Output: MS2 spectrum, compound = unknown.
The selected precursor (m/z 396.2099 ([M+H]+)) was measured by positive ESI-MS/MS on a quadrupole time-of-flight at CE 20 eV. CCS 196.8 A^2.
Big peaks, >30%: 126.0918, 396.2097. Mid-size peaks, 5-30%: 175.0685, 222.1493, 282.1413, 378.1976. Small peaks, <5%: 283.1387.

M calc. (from [M+H]+): 396.2099 - 1.0073 = 395.2026 Da
63 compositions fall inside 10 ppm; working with C20H27F2N3O3 (+1.5 ppm; RDBE 8).
Main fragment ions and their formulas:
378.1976 C20H26F2N3O2+, loss of water (H2O)
282.1413 C14H18F2N3O+, loss of C6H10O2
222.1493 C13H20NO2+, loss of C7H8F2N2O
175.0685 C7H9F2N2O+, loss of C13H19NO2
126.0918 C7H12NO+, loss of C13H16F2N2O2
Likely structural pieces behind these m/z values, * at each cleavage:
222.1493 *C(=O)C1CCC(NC(=O)C2CCCC2)CC1
175.0685 *Nc1cccc(OCC(F)F)n1
Solution: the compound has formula C20H27F2N3O3 and SMILES O=C(Nc1cccc(OCC(F)F)n1)C1CCC(NC(=O)C2CCCC2)CC1.
